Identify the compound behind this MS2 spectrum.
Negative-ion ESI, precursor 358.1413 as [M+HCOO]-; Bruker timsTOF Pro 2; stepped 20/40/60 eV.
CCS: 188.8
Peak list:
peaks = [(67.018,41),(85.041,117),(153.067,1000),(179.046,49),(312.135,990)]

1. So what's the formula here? C17H19N3O3
2. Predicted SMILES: O=C(NCCNC(=O)c1ccco1)NC1CCc2ccccc21
